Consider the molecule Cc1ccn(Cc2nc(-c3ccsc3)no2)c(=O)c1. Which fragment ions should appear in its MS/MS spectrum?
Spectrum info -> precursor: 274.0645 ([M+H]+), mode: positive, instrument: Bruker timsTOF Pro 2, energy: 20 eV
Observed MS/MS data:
94.0663 14
122.0607 60
150.0556 100
274.0649 6
